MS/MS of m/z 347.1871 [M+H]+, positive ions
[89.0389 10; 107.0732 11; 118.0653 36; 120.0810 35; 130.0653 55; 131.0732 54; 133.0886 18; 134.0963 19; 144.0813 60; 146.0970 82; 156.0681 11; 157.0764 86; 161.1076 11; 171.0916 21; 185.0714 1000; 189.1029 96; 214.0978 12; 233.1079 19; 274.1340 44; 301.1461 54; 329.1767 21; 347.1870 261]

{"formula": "C21H22N4O", "groups": "amide, benzene ring, pyridine, pyrrolidine, pyrazole", "smiles": "Cc1ccncc1C1CCN(C(=O)c2ccc(-n3cccn3)c(C)c2)C1", "name": "4-methyl-3-{1-[3-methyl-4-(1H-pyrazol-1-yl)benzoyl]pyrrolidin-3-yl}pyridine", "instrument": "Bruker timsTOF Pro 2", "collision_energy": "40 eV", "ccs": "176.4"}
